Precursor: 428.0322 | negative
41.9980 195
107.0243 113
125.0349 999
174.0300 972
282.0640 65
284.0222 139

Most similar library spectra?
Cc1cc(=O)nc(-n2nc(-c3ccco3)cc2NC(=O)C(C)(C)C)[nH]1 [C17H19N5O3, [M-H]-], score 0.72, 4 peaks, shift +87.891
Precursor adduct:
[M-H]-
Molecule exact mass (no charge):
429.0395
Formula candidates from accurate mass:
C19H13Cl2N5O3 (-0.2 ppm), C12H19Cl2F2NO9 (-2.4 ppm), C13H21ClF4NO2PS2 (+4.4 ppm), C11H17Cl2F4N5O2S (-5.0 ppm); 144 CHNOPSFCl formulas within 5 ppm
State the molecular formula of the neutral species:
C19H13Cl2N5O3
Main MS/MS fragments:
282.0640 C13H8N5O3-; 41.9980 CNO-
Deduced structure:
c1c(C)[nH]c(-n2nc(-c3ccco3)cc2NC(=O)c2ccc(Cl)cc2Cl)nc1=O
Instrument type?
Orbitrap ID-X
Which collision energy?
NCE 60%
